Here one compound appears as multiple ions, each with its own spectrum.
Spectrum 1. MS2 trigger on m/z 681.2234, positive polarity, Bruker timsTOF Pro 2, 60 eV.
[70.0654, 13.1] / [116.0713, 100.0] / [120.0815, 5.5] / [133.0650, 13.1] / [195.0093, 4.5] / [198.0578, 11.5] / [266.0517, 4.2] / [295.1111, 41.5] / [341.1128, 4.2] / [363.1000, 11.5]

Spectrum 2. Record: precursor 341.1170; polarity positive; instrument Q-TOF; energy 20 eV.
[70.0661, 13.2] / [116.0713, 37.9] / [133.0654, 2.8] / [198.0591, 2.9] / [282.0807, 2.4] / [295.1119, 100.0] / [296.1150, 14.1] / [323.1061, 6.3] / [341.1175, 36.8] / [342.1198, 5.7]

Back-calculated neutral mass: 340.1081 from 681.2234 as [2M+H]+; 340.1097 from 341.1170 as [M+H]+.
1. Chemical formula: C15H20N2O5S
2. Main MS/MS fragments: from the [2M+H]+ precursor, 295.1111 C14H19N2O3S+, 198.0578 C9H12NO2S+, 133.0650 C9H9O+, 116.0713 C5H10NO2+, 70.0654 C4H8N+
3. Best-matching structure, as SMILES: CNS(=O)(=O)c1ccc(CCC(=O)N2CCCC2C(=O)O)cc1
